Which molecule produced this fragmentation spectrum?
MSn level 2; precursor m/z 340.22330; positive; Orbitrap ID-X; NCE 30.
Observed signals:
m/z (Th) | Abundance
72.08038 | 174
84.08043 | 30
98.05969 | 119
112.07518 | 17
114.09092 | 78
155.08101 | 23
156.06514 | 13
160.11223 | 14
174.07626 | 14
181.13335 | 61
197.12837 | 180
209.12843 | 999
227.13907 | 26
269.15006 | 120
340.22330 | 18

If [M+H]+ is correct, the neutral compound is 340.22330 - 1.0073 = 339.2160 Da.
Accurate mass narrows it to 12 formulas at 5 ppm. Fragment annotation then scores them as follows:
C17H29N3O4 +0.6 ppm, 99%
C15H31F2N3OS +1.3 ppm, 24%
C10H29N9O2S -1.4 ppm, 30%
m/z 156.06514 is explained by C17H29N3O4 as C7H10NO3+; no subformula of C10H29N9O2S matches it.
Fragments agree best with C17H29N3O4, which has 5 rings plus double bonds and a +0.6 ppm error.
How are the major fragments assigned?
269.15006 C13H21N2O4+, loss of pyrrolidine (C4H9N)
209.12843 C11H17N2O2+, loss of C6H13NO2
197.12837 C10H17N2O2+, loss of C7H13NO2
98.05969 C5H8NO+, loss of C12H22N2O3
72.08038 C4H10N+, loss of C13H20N2O4
Matched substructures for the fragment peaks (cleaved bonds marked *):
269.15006 *C(=O)N1CCCC(C(=O)N(CCC(=O)O)C(C)C)C1
209.12843 *C(=O)C1CCCN(C(=O)N2CCCC2)C1
197.12837 *C(=O)N1CCCC(C(=O)N(*)C(C)C)C1
98.05969 *C(=O)N1CCCC1
The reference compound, CC(C)N(CCC(=O)O)C(=O)C1CCCN(C(=O)N2CCCC2)C1, has the formula C17H29N3O4.
